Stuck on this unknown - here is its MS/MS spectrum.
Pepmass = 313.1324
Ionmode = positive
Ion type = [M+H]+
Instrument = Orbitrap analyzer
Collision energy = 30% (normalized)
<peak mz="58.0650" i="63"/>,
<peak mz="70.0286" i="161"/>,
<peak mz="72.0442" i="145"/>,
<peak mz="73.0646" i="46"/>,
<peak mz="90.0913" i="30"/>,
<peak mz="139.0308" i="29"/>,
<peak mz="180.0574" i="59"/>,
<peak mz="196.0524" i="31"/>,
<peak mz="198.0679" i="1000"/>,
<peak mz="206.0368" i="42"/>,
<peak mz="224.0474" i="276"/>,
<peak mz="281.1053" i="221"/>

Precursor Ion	C15H22ClN2O3+
Neutral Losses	CH4O (methanol) to 281.1053
Formula	C15H21ClN2O3
Smiles	COCC(C)NC(=O)N1CCOC(c2ccc(Cl)cc2)C1
